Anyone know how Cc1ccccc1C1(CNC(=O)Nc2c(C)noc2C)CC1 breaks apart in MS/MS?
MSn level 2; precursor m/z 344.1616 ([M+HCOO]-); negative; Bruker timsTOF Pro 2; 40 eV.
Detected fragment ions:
Major [30-100%]:
111.0563 [C5H7N2O-]	242.1055 [C14H14N2O2-]	257.1287 [C15H17N2O2-]	283.1335
Moderate [5-30%]:
70.0303	131.0866 [C10H11-]	186.0914 [C12H12NO-]	214.1234	268.1110 [C15H14N3O2-]	298.1618
Minor [0-5%]:
84.0456 [C4H6NO-]	98.0250	113.0358	123.0200 [C5H3N2O2-]	138.0451 [C6H6N2O2-]	150.0322 [C6H4N3O2-]	188.1047	217.0440	229.1388	239.1194
CCS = 185.1
